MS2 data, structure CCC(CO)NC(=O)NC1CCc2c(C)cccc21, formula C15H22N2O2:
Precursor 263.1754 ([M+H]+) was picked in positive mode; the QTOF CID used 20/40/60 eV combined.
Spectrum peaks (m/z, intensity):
TALL [>30%]: [90.092 [C4H12NO+] / 91.055 [C7H7+] / 131.086 [C10H11+]]
MEDIUM [5-30%]: [115.055 [C9H7+] / 116.062 [C9H8+] / 129.070 [C10H9+] / 133.097 [C5H13N2O2+]]
SHORT [<5%]: [128.063 [C10H8+]]
CCS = 159.5
